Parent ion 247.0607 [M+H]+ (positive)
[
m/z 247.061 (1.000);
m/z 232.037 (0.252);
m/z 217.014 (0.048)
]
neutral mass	246.0528
formula	C13H10O5
fragments	232.037 C12H8O5+; 217.014 C11H5O5+
np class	Shikimates and Phenylpropanoids; Coumarins
groups	methoxy; benzene ring; furan
name	Isopimpinellin
smiles	c12ccoc1c(OC)c1oc(=O)ccc1c2OC
instrument	Orbitrap ID-X
collision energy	NCE 20%
